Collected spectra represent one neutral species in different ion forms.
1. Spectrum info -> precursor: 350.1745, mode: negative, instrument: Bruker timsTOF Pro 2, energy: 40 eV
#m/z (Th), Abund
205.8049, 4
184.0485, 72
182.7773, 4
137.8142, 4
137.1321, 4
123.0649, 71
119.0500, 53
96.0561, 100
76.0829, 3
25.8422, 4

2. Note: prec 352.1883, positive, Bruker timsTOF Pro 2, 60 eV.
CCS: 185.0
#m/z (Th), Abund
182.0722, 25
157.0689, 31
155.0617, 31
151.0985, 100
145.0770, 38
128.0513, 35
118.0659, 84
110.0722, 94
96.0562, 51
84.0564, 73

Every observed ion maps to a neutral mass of 351.1818 from 350.1745 as [M-H]-; 351.1810 from 352.1883 as [M+H]+.
Formula	C18H21N7O
Fragments	from the [M+H]+ precursor, 151.0985 C7H11N4+; 145.0770 C9H9N2+; 110.0722 C5H8N3+; 96.0562 C4H6N3+; 84.0564 C3H6N3+
Smiles	n1cc(NC(=O)C2Cn3c(C)nnc3CN2C)c(-c2ccccc2)n1C
